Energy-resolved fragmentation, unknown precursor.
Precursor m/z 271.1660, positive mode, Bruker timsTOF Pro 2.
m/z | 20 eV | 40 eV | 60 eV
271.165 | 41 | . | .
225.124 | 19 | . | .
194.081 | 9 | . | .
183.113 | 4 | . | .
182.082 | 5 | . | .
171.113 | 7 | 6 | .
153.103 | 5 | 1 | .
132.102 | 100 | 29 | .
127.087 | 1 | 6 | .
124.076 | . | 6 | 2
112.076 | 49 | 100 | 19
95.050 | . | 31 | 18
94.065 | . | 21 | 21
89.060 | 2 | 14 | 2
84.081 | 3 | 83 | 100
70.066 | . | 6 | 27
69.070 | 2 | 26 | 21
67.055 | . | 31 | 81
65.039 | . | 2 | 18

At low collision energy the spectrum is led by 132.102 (C6H14NO2+); at high energy, 84.081 (C5H10N+) takes over.
- Which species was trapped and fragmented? [M+H]+
- What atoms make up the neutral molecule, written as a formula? C13H22N2O4
- Structure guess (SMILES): CCOC(=O)CCN(C)C(=O)C1CCCCC(=O)N1
